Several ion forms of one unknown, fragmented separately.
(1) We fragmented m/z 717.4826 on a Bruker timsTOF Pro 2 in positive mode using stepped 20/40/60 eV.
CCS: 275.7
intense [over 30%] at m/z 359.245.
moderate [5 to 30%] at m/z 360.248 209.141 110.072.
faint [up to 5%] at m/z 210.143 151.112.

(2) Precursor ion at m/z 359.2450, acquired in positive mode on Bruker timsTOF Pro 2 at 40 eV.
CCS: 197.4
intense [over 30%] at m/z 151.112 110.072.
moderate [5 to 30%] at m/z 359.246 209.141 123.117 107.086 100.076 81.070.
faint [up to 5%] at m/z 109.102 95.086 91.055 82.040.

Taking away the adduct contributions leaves 358.2377 from 717.4826 as [2M+H]+; 358.2377 from 359.2450 as [M+H]+.
Question: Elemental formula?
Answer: C20H30N4O2
Question: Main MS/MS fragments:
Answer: from the [M+H]+ precursor, 209.141 C10H17N4O+, 151.112 C10H15O+, 110.072 C5H8N3+, 107.086 C8H11+, 81.070 C6H9+
Question: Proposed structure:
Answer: COC1CC(c2nnc3n2CCC3)N(C(=O)C=C2CCC(C)(C)CC2)C1
